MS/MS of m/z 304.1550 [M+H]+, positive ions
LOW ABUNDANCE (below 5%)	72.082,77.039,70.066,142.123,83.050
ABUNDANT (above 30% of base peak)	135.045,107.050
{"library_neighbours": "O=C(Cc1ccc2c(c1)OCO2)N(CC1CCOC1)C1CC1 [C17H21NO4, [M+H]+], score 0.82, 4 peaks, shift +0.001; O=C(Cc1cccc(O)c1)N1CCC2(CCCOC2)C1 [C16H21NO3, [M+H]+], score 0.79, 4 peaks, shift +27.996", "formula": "C17H21NO4", "groups": "carboxylic acid; amide; benzene ring", "smiles": "O=C(O)c1ccc(CC(=O)N(CC2CCOC2)C2CC2)cc1", "name": "4-({cyclopropyl[(oxolan-3-yl)methyl]carbamoyl}methyl)benzoic acid", "instrument": "Bruker timsTOF Pro 2", "collision_energy": "40 eV", "ccs": "172.7"}
